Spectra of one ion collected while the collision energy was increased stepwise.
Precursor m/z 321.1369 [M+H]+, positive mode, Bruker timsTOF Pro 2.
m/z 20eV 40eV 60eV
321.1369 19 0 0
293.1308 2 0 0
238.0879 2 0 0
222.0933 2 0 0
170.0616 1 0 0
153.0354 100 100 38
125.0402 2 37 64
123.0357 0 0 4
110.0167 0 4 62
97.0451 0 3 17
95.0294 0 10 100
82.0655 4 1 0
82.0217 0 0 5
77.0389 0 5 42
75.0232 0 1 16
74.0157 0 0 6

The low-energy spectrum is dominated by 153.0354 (C8H6FO2+), the high-energy spectrum by 95.0294 (C6H4F+).
fragments: 153.0354 C8H6FO2+; 125.0402 C7H6FO+; 97.0451 C6H6F+; 95.0294 C6H4F+; 77.0389 C6H5+; 75.0232 C6H3+
formula: C15H17FN4O3
smiles: c1(OC)cc(C(=O)N2CCC(O)(Cn3ccnn3)C2)ccc1F
